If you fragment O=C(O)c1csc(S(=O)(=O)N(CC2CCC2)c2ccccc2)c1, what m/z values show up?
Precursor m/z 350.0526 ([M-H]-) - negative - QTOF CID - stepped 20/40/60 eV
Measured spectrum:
       m/z  intensity
  224.0754         20
  160.1133        100
  158.0978          8
  118.0665          3
   92.0507          3
